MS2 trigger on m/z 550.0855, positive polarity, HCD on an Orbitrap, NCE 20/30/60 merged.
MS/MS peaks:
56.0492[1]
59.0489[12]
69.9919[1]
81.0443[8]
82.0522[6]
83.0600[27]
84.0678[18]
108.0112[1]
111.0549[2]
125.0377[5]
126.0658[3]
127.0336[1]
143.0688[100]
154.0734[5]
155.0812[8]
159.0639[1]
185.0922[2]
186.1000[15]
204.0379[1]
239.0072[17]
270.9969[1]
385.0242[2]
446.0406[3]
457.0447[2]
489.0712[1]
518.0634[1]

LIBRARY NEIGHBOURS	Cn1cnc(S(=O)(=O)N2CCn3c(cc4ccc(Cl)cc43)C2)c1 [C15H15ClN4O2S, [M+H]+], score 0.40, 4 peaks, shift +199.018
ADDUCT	[M+H]+
FORMULA	C21H22ClF2N3O8S
PRECURSOR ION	C21H23ClF2N3O8S+
SMILES	C1C(C(=O)NO)N(S(=O)(=O)c2cc(F)c(Oc3ccc(Cl)cc3)c(F)c2)CCN1C(=O)OCCOC
